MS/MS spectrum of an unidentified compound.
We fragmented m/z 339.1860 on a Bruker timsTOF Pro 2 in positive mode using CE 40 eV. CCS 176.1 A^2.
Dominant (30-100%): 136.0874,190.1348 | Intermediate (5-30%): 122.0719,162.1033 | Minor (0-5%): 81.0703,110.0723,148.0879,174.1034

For [M+H]+ the neutral molecule weighs 339.1860 - 1.0073 = 338.1787.
Elemental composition C16H26N4O2S (+3.2 ppm, RDBE 6), picked from 34 formulas within 10 ppm.
Breaking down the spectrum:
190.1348 C11H16N3+, loss of C5H11NO2S
162.1033 C9H12N3+, loss of C7H15NO2S
148.0879 C8H10N3+, loss of C8H17NO2S
136.0874 C7H10N3+, loss of C9H17NO2S
122.0719 C6H8N3+, loss of C10H19NO2S
Fragment-to-structure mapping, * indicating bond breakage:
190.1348 *C1CCCN(c2nccc(C)n2)CC1
Match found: C16H26N4O2S / Cc1ccnc(N2CCCC(N(C3CCC3)S(C)(=O)=O)CC2)n1
